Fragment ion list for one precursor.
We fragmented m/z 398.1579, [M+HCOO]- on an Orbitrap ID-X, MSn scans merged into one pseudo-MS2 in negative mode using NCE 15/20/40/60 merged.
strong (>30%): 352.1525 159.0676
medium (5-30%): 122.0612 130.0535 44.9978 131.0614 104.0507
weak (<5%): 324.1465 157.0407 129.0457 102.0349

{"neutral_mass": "353.1600", "precursor_ion": "C18H20N7O4-", "formula": "C17H19N7O2", "rdbe": "12", "groups": "amide, benzene ring, pyrazole", "smiles": "O=C(Cc1ccc(-n2cnnn2)cc1)Nc1cnn(CC2CCCO2)c1"}
